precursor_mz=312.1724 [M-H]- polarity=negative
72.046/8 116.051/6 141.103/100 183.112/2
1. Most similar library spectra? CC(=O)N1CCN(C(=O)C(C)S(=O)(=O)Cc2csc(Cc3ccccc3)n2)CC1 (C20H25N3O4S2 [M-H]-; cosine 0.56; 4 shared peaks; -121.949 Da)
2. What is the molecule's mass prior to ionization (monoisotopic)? 313.1790
3. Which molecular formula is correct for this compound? C18H23N3O2
4. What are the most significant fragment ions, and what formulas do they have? 141.103 C7H13N2O-, 116.051 C8H6N-, 72.046 C3H6NO-
5. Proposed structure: O=C(CCc1c[nH]c2ccccc12)N1CCCC(C(=O)NC)C1
6. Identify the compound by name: 1-[3-(1H-indol-3-yl)propanoyl]-N-methylpiperidine-3-carboxamide
7. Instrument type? Bruker timsTOF Pro 2
8. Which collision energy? 40 eV
9. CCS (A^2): 168.8
